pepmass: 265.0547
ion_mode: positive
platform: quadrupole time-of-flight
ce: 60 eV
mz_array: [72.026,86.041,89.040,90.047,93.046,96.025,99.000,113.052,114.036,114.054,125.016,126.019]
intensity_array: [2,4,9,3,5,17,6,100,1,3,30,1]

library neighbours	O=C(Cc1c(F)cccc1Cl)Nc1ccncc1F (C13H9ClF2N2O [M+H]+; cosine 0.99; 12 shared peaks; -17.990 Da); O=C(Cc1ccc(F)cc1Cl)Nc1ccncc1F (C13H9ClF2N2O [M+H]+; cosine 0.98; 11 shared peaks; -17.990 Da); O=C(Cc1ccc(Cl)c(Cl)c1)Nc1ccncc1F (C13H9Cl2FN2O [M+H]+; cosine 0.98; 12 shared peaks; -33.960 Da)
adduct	[M+H]+
neutral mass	264.0466
formula	C13H10ClFN2O
smiles	O=C(Cc1ccc(Cl)cc1)Nc1ccncc1F
name	2-(4-chlorophenyl)-N-(3-fluoropyridin-4-yl)acetamide
